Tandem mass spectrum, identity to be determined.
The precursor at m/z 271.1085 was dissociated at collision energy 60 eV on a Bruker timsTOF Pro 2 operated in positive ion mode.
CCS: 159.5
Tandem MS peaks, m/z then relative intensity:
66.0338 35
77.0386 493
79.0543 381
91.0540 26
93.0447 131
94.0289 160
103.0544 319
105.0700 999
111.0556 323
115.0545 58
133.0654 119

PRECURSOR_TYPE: [M+H]+
Anyone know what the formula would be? C15H14N2O3
Propose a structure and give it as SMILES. O=C(Nc1ncccc1O)C1CCOc2ccccc21
